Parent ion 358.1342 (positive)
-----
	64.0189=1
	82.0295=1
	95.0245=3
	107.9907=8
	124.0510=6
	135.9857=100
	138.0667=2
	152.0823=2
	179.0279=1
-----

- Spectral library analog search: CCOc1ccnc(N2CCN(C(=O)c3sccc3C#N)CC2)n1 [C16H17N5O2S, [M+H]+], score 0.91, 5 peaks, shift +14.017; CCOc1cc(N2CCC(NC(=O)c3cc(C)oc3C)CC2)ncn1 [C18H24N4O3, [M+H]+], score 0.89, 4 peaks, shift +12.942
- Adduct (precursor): [M+H]+
- From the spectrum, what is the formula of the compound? C17H19N5O2S
- Key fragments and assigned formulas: 135.9857 C6H2NOS+, 124.0510 C5H6N3O+, 107.9907 C5H2NS+, 95.0245 C4H3N2O+
- Annotated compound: 5-[4-(4-ethoxypyrimidin-2-yl)-1,4-diazepane-1-carbonyl]thiophene-2-carbonitrile
- Enter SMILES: CCOc1ccnc(N2CCCN(C(=O)c3ccc(C#N)s3)CC2)n1
- MS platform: Bruker timsTOF Pro 2
- Energy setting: 60 eV
- CCS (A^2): 180.8
